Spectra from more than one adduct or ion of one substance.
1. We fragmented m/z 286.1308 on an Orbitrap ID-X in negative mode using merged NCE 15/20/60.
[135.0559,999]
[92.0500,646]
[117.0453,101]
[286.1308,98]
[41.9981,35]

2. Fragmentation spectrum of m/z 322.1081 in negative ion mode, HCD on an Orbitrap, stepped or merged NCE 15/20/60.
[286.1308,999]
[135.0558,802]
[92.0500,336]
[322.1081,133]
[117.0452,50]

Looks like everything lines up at 287.1381 from 286.1308 as [M-H]-, 287.1387 from 322.1081 as [M+Cl]- neutral.
1. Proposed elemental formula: C14H17N5O2
2. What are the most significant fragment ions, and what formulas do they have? from the [M+Cl]- precursor, 286.1308 C14H16N5O2-, 135.0558 C7H7N2O-, 117.0452 C7H5N2-, 92.0500 C6H6N-
3. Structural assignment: Cc1cc(CNC(=O)Nc2ccc(C(N)=O)cc2)n(C)n1
